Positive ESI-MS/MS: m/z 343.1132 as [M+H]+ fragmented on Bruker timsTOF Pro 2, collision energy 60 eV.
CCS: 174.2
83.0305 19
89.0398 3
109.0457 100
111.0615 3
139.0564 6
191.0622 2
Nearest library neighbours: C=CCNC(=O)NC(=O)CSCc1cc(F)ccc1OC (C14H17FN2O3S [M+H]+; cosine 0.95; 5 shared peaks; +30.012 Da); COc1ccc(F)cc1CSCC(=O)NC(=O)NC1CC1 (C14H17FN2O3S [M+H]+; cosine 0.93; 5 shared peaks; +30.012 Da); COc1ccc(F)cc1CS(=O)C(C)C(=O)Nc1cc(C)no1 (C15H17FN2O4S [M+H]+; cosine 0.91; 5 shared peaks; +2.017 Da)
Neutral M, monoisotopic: 342.1050
Write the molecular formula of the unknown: C15H19FN2O4S
Which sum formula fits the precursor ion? C15H20FN2O4S+
Name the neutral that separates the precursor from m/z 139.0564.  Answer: C7H12N2O3S
Top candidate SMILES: COc1ccc(F)cc1CS(=O)(=O)Cc1nnc(C(C)(C)C)o1
